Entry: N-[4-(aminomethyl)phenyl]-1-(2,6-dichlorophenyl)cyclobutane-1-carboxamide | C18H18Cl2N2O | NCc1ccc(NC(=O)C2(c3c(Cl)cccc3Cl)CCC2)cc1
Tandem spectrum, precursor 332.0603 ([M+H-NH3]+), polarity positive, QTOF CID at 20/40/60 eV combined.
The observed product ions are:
332.062[0.09] = C18H16Cl2NO+
199.009[1.00] = C10H9Cl2+
170.977[0.02] = C8H5Cl2+
164.040[0.42] = C10H9Cl+
163.032[0.15] = C10H8Cl+
158.977[0.25] = C7H5Cl2+
129.071[0.49] = C10H9+
128.063[0.20] = C10H8+
127.055[0.08] = C10H7+
106.066[0.04] = C7H8N+
Ion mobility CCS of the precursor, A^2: 170.0
